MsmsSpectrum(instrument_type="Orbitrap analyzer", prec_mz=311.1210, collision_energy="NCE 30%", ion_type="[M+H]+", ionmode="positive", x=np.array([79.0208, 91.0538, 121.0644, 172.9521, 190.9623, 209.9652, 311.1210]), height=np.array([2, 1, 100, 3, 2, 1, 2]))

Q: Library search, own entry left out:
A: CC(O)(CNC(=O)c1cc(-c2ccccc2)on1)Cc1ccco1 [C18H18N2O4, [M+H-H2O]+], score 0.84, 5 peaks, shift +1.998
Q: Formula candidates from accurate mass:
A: C18H18N2OS (-0.8 ppm), C16H20FO3P (+1.0 ppm), C11H15FN8S (+4.1 ppm); 22 CHNOPSFCl formulas within 5 ppm
Q: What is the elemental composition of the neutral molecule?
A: C18H18N2OS
Q: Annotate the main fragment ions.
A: 121.0644 C8H9O+
Q: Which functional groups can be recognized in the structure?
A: methoxy; nitrile; thioether; benzene ring; pyridine
Q: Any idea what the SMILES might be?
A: COc1cccc(CSc2nc3c(cc2C#N)CCCC3)c1
Q: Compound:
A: 2-[(3-methoxybenzyl)sulfanyl]-5,6,7,8-tetrahydro-3-quinolinecarbonitrile
